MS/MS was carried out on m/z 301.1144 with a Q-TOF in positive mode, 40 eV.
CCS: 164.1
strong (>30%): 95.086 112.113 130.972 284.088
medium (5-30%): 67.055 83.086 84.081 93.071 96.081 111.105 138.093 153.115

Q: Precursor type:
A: [M+H]+
Q: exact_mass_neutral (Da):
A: 300.1063
Q: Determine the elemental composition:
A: C14H21ClN2OS
Q: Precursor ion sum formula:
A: C14H22ClN2OS+
Q: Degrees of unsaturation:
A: 5
Q: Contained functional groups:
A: amide; primary amine; piperidine; thiophene; aryl chloride
Q: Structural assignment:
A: CC1CCCN(C(=O)CCc2cc(Cl)cs2)C1CN
